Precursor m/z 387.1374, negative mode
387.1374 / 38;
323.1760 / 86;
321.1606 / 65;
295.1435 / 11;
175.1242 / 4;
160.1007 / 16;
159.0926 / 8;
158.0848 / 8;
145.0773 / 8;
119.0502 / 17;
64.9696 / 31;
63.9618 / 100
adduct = [M-H]-
candidate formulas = C13H18F6N6O (+0.1 ppm), C21H17FN6O (-0.3 ppm), C11H24N4O11 (+1.3 ppm), C20H24N2O4S (-2.6 ppm), C14H23F3N2O7 (-2.7 ppm); 66 CHNOPSFCl formulas within 5 ppm
formula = C20H24N2O4S
smiles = COc1ccc(CCC(=O)Nc2ccc(N3CCCCS3(=O)=O)cc2)cc1
instrument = Orbitrap ID-X, MSn scans merged into one pseudo-MS2
collision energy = merged NCE 20/30/40/60
